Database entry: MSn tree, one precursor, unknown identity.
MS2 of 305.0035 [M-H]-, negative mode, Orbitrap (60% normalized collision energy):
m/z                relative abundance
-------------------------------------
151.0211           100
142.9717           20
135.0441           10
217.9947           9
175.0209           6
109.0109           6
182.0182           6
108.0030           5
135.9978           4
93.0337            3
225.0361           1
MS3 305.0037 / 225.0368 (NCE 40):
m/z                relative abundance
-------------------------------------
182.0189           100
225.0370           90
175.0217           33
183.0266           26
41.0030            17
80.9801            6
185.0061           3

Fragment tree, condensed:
C15H10ClO3S-, minus CHClO2 gives C14H9OS-
Q: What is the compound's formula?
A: C15H11ClO3S
Q: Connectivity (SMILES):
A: CC(=O)c1ccc(Sc2ccc(Cl)cc2C(=O)O)cc1
